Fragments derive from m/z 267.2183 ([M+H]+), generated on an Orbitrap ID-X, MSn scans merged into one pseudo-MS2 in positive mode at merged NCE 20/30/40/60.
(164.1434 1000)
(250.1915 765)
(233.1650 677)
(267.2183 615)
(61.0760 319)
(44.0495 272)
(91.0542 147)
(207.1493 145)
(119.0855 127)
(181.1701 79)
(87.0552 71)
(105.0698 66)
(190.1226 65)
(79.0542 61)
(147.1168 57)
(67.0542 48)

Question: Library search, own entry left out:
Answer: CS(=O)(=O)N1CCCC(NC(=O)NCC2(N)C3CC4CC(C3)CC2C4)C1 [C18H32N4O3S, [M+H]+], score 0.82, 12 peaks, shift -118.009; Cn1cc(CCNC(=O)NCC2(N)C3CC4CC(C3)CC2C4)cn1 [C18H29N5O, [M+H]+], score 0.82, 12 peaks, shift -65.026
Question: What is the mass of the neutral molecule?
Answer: 266.2107
Question: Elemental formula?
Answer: C14H26N4O
Question: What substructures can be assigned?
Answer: primary amine; urea
Question: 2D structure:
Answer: NCCNC(=O)NCC1(N)C2CC3CC(C2)CC1C3
